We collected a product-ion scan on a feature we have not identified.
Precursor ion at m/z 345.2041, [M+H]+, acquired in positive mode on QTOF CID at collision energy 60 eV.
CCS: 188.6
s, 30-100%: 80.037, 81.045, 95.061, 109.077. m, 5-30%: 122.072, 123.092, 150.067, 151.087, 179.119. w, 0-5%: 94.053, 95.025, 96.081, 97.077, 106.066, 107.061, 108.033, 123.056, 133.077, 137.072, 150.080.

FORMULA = C17H24N6O2
SMILES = CCn1cc(C2OCCCC2NC(=O)c2cnc(N(C)C)cn2)cn1
